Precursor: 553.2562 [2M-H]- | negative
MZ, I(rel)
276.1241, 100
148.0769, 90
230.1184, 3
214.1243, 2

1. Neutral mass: 277.1314
2. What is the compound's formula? C15H19NO4
3. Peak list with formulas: 276.1241 C15H18NO4-, 148.0769 C9H10NO-
4. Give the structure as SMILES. OC(=O)C1(O)CCN(C(=O)c2ccc(C)c(C)c2)CC1
5. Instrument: Bruker timsTOF Pro 2
6. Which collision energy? 60 eV
7. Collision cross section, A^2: 235.4
